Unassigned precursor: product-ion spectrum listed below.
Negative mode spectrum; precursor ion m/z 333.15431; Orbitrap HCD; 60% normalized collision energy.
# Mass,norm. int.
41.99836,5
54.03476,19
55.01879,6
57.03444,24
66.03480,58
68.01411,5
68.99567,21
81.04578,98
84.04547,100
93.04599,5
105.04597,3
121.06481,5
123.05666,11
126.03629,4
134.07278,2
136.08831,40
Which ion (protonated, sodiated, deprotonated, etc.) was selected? [M-H]-
What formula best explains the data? C14H21F3N4O2
SMILES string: CC(C)C(NC(=O)N1CCOC(c2ccnn2C)C1)C(F)(F)F
